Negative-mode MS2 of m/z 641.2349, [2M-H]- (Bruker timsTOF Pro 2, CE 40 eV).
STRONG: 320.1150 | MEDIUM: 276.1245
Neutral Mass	321.1212
Formula	C16H19NO6
Fragments	320.1150 C16H18NO6-; 276.1245 C15H18NO4-
Smiles	O=C(O)CC1COCCN1C(=O)c1ccc2c(c1)OCCCO2
